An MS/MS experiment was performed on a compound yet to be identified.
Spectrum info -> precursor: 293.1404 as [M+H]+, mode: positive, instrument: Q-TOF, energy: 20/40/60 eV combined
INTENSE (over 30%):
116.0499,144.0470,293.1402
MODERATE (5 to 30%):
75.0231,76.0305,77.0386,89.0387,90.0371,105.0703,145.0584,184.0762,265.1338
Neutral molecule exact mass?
292.1324
Precursor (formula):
C17H17N4O+
Product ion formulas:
116.0499 C8H6N+; 89.0387 C7H5+; 75.0231 C6H3+
m/z 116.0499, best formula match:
C8H6N+
To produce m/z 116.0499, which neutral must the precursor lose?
C9H11N3O
Which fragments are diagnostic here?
77.0386 = phenyl
Which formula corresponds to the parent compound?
C17H16N4O
What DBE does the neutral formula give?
12
Key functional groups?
amide; benzene ring
Enter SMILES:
Cc1ccc(C)c(NC(=O)c2cccc(-n3ccnn3)c2)c1
